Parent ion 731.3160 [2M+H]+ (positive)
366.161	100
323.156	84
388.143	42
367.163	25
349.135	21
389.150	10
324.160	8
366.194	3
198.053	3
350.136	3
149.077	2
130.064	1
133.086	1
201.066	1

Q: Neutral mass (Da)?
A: 365.1540
Q: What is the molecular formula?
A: C21H20FN3O2
Q: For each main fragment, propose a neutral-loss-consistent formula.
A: 366.161 C21H21FN3O2+; 323.156 C20H20FN2O+; 198.053 C12H8NO2+
Q: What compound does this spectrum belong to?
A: 1-{2-[2-(4-fluorophenyl)pyrrolidin-1-yl]-2-oxoethyl}-1H-indole-3-carboxamide
Q: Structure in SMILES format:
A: NC(=O)c1cn(CC(=O)N2CCCC2c2ccc(F)cc2)c2ccccc12
Q: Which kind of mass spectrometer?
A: Bruker timsTOF Pro 2
Q: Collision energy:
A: 40 eV
Q: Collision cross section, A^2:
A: 263.5
